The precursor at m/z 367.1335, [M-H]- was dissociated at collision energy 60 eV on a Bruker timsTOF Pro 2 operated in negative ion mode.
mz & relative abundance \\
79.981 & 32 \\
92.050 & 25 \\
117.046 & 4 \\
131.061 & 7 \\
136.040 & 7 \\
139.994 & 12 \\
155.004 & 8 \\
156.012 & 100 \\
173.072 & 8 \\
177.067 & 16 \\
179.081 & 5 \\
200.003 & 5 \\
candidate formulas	C17H24N2O5S (+0.5 ppm), C25H20O3 (-1.3 ppm), C10H22ClFN10S (-3.9 ppm), C19H22F2O5 (-7.5 ppm), C10H24F4N6S2 (-8.8 ppm); 100 CHNOPSFCl formulas within 10 ppm
formula	C17H24N2O5S
fragments	156.012 C6H6NO2S-, 139.994 C6H4O2S-, 136.040 C7H6NO2-, 92.050 C6H6N-, 79.981 H2NO2S-
smiles	NS(=O)(=O)c1ccc(C(=O)N2CCOCC2C2CCCCC2O)cc1
